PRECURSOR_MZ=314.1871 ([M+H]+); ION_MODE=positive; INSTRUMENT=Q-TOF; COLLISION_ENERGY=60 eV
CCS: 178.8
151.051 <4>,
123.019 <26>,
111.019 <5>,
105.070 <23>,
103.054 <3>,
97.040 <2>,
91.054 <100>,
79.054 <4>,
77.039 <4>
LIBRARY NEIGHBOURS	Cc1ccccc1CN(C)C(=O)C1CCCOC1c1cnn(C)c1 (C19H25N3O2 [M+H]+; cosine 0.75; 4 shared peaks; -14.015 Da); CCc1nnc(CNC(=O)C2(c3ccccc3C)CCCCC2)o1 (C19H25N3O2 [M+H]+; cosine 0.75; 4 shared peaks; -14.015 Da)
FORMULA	C18H23N3O2
RDBE	9
GROUPS	amide; benzene ring; pyrazole
SMILES	c12c(C(=O)NC(CC(C)C)c3ccccc3)cnn1CCCO2
